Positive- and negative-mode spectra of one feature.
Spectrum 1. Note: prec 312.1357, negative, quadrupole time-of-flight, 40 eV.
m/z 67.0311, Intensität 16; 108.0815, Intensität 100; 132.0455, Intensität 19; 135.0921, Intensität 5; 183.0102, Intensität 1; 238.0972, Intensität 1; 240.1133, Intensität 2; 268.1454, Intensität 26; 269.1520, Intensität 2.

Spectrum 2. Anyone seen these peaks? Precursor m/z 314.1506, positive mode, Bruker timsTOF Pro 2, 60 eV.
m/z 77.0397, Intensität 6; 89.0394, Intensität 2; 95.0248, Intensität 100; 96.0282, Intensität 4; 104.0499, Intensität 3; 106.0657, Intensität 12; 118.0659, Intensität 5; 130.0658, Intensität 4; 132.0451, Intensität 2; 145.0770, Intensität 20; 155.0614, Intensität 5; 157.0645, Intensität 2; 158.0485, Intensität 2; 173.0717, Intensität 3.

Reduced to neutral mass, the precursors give 313.1430 from 312.1357 as [M-H]-; 313.1433 from 314.1506 as [M+H]+.
Elemental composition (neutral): C17H19N3O3
Annotate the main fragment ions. from the [M+H]+ precursor, 145.0770 C9H9N2+; 118.0659 C8H8N+; 106.0657 C7H8N+; 95.0248 C4H3N2O+; 77.0397 C6H5+
Enter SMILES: c1(NC(=O)c2ccnn2CC2CCC2)cccc(CC(=O)O)c1
Name: 2-{3-[1-(cyclobutylmethyl)-1H-pyrazole-5-amido]phenyl}acetic acid
